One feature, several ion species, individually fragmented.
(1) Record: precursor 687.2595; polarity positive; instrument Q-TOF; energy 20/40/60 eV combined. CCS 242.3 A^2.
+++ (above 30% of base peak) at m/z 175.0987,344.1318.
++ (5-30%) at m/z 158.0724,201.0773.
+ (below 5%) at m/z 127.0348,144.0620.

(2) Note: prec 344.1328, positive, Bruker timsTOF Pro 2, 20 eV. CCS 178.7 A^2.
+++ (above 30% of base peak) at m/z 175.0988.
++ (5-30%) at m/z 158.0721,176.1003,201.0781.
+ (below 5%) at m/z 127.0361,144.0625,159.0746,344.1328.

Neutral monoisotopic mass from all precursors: 343.1261 from 687.2595 as [2M+H]+; 343.1255 from 344.1328 as [M+H]+.
FORMULA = C17H15F2N5O
FRAGMENTS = from the [M+H]+ precursor, 201.0781 C10H9N4O+
SMILES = O=C(NCc1nc(-c2ccccc2)n[nH]1)NCc1cc(F)ccc1F
